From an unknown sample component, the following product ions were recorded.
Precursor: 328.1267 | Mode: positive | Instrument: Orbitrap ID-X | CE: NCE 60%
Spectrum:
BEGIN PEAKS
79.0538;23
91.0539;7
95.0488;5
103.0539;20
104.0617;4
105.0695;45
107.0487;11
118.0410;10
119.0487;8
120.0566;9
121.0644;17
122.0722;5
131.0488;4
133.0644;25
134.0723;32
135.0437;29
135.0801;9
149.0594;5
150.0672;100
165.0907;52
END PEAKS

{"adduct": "[M+H]+", "formula": "C15H16F3N3O2", "rdbe": "8", "groups": "methoxy; aniline nitrogen; benzene ring; pyrimidine; trifluoromethyl", "smiles": "COc1ccc(CCNc2nccc(C(F)(F)F)n2)cc1OC"}
